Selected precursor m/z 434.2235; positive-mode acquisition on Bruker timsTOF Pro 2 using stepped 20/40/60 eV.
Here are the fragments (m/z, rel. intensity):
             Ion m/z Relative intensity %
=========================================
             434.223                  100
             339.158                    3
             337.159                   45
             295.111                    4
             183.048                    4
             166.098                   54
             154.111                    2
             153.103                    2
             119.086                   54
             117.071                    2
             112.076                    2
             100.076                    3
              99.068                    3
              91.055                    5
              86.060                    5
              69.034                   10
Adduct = [M+H]+
Formula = C21H31N5O3S
Smiles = Cc1cc(C)c(S(=O)(=O)N2CCN(C(=O)CC(C)n3nc(C)nc3C)CC2)c(C)c1
